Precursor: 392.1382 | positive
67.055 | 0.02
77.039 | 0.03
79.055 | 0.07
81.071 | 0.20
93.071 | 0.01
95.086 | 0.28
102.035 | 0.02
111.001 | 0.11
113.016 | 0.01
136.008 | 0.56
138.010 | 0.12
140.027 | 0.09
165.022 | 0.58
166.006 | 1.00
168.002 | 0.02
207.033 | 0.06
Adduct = [M+H]+
Neutral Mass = 391.1299
Formula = C19H22ClN3O4
Fragments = 166.006 C8H5ClNO+, 165.022 C8H6ClN2+, 140.027 C7H7ClN+, 138.010 C7H5ClN+, 111.001 C6H4Cl+, 95.086 C7H11+, 81.071 C6H9+, 79.055 C6H7+
Smiles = Cc1nc(C(NC(=O)CC2CCC(C(=O)O)CC2)c2ccc(Cl)cc2)no1
Instrument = Bruker timsTOF Pro 2
Collision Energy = 60 eV
Ccs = 194.1
